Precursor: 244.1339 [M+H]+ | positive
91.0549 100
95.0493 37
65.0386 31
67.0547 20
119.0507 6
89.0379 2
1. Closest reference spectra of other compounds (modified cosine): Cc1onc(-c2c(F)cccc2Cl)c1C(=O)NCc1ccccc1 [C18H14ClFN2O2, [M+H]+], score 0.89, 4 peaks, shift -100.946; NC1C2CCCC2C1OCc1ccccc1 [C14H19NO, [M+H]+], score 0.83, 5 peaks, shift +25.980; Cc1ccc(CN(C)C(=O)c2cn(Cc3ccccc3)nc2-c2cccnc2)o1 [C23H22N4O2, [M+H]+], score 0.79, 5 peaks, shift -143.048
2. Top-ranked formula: C15H17NO2
3. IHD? 8
4. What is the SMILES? c1coc(C(C)N(C)C(=O)c2ccc(C)cc2)c1
5. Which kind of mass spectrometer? Bruker timsTOF Pro 2
6. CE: 60 eV
7. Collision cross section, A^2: 154.6
